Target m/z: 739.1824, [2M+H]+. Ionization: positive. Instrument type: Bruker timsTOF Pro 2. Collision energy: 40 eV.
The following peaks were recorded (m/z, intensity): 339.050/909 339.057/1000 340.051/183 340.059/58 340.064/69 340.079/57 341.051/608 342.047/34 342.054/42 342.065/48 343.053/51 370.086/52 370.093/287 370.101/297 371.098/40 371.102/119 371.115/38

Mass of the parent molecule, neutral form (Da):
369.0880
Molecular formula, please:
C19H16ClN3O3
